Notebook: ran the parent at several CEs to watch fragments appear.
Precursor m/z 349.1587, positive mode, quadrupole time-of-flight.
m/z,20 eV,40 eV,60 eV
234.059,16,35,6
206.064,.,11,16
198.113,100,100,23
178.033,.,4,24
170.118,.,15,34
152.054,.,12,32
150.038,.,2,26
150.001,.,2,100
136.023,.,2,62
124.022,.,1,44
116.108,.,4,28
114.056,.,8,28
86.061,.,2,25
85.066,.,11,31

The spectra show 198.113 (C10H16NO3+) as the strongest signal at low energy, with 150.001 (C7H4NOS+) taking its place at high energy.
{"adduct": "[M+H]+", "formula": "C18H24N2O3S", "smiles": "CN(CC1CCCO1)C(=O)CCC(=O)N1CCSc2ccccc21"}
